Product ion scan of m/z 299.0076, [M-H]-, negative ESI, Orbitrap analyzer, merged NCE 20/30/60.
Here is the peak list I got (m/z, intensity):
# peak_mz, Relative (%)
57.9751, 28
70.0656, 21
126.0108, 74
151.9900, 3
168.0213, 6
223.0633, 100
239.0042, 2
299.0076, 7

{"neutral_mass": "300.0158", "formula": "C12H13ClN2OS2", "smiles": "c1cc(NC(=O)CCSC2=NCCS2)ccc1Cl"}
